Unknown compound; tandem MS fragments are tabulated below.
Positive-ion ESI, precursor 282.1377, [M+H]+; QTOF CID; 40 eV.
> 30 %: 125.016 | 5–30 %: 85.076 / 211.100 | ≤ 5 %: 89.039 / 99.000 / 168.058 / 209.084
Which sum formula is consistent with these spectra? C14H20ClN3O
2D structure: c1(CN2CCN(C(=O)C(C)N)CC2)cccc(Cl)c1
